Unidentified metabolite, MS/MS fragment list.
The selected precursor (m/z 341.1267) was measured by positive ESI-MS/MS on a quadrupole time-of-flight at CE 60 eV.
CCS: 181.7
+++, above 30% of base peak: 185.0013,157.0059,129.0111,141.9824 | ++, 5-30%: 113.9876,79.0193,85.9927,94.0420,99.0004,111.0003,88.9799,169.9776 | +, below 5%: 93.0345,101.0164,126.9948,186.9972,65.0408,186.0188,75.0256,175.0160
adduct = [M+H]+
neutral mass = 340.1190
precursor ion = C16H22ClN2O4+
fragments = 185.0013 C8H6ClO3+; 157.0059 C7H6ClO2+; 129.0111 C6H6ClO+
formula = C16H21ClN2O4
rdbe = 7
groups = amide; methoxy; benzene ring; pyrrolidine; aryl chloride
smiles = CCOc1c(Cl)cc(C(=O)N2CC(C)C(C(N)=O)C2)cc1OC
